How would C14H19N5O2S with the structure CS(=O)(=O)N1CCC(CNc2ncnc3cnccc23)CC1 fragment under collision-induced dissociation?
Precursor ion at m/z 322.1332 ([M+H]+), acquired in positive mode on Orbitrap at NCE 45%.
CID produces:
{69.070 | 12% (C5H9+) / 96.081 | 12% (C6H10N+) / 97.089 | 5% (C6H11N+) / 98.096 | 22% (C6H12N+) / 108.011 | 8% (C2H6NO2S+) / 122.027 | 5% (C3H8NO2S+) / 147.067 | 22% (C7H7N4+) / 176.074 | 100% (C7H14NO2S+) / 322.133 | 16% (C14H20N5O2S+)}
